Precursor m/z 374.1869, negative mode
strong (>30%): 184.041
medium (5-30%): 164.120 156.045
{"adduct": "[M-H]-", "formula": "C23H25N3O2", "instrument": "Orbitrap ID-X", "collision_energy": "NCE 60"}
